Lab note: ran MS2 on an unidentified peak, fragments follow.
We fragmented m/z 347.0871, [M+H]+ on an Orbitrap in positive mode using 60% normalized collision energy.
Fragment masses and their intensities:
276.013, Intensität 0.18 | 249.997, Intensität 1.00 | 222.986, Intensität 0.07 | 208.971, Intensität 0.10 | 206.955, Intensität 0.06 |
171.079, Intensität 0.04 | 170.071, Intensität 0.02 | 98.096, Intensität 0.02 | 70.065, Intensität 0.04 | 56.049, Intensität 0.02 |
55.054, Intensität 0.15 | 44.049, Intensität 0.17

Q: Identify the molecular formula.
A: C16H19BrN4
Q: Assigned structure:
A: Brc1ccc2ncnc(N3CCN(C4CCC4)CC3)c2c1
